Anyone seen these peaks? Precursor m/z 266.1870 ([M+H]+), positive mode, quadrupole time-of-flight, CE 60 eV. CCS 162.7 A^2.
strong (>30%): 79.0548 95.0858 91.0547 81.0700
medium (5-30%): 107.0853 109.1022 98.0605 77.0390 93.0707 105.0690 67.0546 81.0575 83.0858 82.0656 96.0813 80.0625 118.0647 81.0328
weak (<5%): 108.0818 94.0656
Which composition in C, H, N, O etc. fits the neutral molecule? C14H23N3O2. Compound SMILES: C1NC(=O)CC1CNC(=O)N1CC2(CCCCC2)C1.
